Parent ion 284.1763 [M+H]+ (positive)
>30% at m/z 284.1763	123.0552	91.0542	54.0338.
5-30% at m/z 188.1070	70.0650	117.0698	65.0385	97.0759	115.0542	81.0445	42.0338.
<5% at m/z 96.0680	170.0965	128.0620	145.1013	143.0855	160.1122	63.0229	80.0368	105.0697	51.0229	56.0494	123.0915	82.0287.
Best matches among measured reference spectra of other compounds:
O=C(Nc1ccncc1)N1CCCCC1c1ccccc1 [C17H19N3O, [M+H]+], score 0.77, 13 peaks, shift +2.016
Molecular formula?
C17H21N3O
Key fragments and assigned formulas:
123.0552 C6H7N2O+, 91.0542 C7H7+, 54.0338 C3H4N+
Key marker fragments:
91.0542 = benzyl/tropylium; 70.0650 = pyrrolinium (proline/pyrrolidine immonium)
Calculate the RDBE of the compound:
9
Molecular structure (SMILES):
c1(C)cc(C(=O)N2CCCC2Cc2ccccc2)n(C)n1
Instrument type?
Orbitrap ID-X, MSn scans merged into one pseudo-MS2
Collision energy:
NCE 20/40/45/60 merged
